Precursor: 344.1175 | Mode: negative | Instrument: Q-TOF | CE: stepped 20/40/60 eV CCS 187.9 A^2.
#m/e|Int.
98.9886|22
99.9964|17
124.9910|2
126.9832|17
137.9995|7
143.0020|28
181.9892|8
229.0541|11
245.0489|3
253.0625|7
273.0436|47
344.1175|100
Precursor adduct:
[M-H]-
What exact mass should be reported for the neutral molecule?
345.1244
What's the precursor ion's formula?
C18H19ClN3O2-
What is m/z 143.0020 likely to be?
C5H4ClN2O-
Molecular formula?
C18H20ClN3O2
Unsaturation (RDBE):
10
functional_groups:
amide, benzene ring, pyrrolidine, aryl chloride
Deduced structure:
O=C(NC(Cc1ccccc1)C(=O)N1CCCC1)c1cc(Cl)c[nH]1
